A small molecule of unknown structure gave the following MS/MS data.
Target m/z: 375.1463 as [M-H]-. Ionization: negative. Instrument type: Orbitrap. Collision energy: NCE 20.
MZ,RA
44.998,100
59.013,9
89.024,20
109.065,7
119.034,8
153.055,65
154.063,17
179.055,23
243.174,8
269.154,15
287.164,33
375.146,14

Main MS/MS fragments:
287.164 C18H23O3-, 153.055 C8H9O3-, 44.998 CHO2-
Suggest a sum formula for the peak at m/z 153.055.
C8H9O3-
Which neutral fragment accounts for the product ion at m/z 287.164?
C2O4
Diagnostic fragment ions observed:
59.013 = acetate or sugar cross-ring ion
What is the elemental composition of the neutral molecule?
C20H24O7
What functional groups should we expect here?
carboxylic acid, lactone, alcohol
Putative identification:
Demethoxydeacetoxypseudolaric acid b
Structure, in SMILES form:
CC(=CC=CC1(C)OC(=O)C23CC=C(C(=O)O)CCC2(O)C1CC3)C(=O)O
